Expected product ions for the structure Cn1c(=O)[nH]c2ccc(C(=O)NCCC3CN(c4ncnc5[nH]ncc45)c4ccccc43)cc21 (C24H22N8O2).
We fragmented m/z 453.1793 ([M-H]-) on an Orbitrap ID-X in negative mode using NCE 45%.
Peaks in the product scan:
w (0-5%) at m/z 134.0468.
m (5-30%) at m/z 41.9983	65.0143	119.0360	216.0776	247.0864	250.1096	308.0902.
s (30-100%) at m/z 147.0562	190.0619	262.1095	279.1361.
